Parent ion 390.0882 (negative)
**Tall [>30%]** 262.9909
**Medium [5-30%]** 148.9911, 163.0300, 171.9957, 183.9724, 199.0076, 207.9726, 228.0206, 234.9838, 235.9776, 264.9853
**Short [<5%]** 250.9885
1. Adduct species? [M-H]-
2. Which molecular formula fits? C18H19Cl2N5O
3. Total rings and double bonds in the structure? 11
4. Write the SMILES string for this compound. CC1CC(CNc2ccc3nnc(-c4cc(Cl)cc(Cl)c4)n3n2)CCO1
5. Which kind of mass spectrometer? Bruker timsTOF Pro 2
6. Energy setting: 60 eV
7. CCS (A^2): 190.8
